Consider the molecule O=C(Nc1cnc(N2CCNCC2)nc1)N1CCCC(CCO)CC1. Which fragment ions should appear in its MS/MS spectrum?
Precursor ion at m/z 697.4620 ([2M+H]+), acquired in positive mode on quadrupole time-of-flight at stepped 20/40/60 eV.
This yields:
'144.139': 6 [C8H18NO+]
'163.063': 6 [C7H7N4O+]
'206.104': 29 [C9H12N5O+]
'349.235': 100 [C17H29N6O2+]
CCS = 257.6
